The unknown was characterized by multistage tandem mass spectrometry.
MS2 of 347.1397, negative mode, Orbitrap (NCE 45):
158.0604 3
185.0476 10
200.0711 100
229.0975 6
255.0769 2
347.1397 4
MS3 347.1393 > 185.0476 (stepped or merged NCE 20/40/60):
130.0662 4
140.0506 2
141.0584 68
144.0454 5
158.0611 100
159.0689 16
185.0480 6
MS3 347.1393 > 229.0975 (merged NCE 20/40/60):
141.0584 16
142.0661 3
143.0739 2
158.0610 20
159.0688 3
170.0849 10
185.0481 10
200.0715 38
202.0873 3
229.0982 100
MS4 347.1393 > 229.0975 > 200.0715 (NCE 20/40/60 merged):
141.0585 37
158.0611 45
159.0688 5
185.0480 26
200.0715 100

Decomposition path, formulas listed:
C21H19N2O3- -(C10H12NO)-> C11H7NO2-
C21H19N2O3- -(C8H6O)-> C13H13N2O2- -(CH3N)-> C12H10NO2-
Question: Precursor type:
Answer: [M-H]-
Question: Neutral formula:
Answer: C21H20N2O3
Question: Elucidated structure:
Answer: c1ccccc1CC(=O)N1CCc2c([nH]c3ccc(C(=O)OC)cc23)C1
